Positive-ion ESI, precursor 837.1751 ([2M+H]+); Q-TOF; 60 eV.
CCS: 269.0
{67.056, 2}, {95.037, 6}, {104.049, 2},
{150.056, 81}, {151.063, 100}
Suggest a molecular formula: C19H18N2O7S
Looking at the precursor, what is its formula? C38H37N4O14S2+
2D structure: O=C(O)C1CC(=O)N(c2ccc(S(=O)(=O)Nc3ccc4c(c3)OCCO4)cc2)C1
Q: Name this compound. 1-{4-[(2,3-dihydro-1,4-benzodioxin-6-yl)sulfamoyl]phenyl}-5-oxopyrrolidine-3-carboxylic acid
